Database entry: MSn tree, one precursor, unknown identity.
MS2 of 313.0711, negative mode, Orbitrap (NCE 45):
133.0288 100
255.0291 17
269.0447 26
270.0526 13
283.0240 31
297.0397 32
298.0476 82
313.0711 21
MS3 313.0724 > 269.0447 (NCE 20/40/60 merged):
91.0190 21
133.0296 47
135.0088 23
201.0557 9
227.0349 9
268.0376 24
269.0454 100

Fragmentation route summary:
C17H13O6- -(C2H4O)-> C15H9O5-
{"adduct": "[M-H]-", "formula": "C17H14O6", "smiles": "COc1cc(OC)c2c(=O)cc(-c3ccc(O)c(O)c3)oc2c1", "name": "5,7-Dimethoxyluteolin"}
